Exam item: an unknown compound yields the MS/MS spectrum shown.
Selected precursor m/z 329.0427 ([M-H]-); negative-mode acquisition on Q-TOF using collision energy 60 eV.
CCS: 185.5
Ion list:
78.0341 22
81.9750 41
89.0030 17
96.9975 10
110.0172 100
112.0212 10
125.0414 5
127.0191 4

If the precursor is [M-H]-, then M = 329.0427 + 1.0073 = 330.0500 Da.
Mass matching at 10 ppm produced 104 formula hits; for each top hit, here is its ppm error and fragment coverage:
C15H14Cl2F2N2 -0.7 ppm, 100%
C16H14N2O2S2 +0.9 ppm, 100%
C13H10ClF3N4O +1.4 ppm, 100%
C13H15FN2O3S2 -2.5 ppm, 100%
C11H15ClN6S2 +3.5 ppm, 100%
Fragment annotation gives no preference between C13H15FN2O3S2 and C15H14Cl2F2N2; C13H15FN2O3S2 is the formula (-2.5 ppm, RDBE 7).
Interpreting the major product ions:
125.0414 C7H6FO-, loss of C6H8N2O2S2
110.0172 C6H3FO-, loss of C7H11N2O2S2
89.0030 C6HO-, loss of C7H13FN2O2S2
Confirmed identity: N-[(4,5-dimethyl-1,3-thiazol-2-yl)methyl]-4-fluoro-3-methoxybenzene-1-sulfonamide, C13H15FN2O3S2, COc1cc(S(=O)(=O)NCc2nc(C)c(C)s2)ccc1F
